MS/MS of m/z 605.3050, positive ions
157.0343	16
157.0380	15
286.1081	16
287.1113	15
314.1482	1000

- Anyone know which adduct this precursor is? [2M+Na]+
- Elemental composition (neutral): C15H21N3O3
- Major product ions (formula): 314.1482 C15H21N3NaO3+
- What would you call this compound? ethyl 1-{1H,4H,5H,6H-cyclopenta[c]pyrazole-3-carbonyl}piperidine-4-carboxylate
- SMILES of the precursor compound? C1CC(C(=O)OCC)CCN1C(=O)c1n[nH]c2c1CCC2
- Instrument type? Bruker timsTOF Pro 2
- CE: 60 eV
- CCS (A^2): 245.1
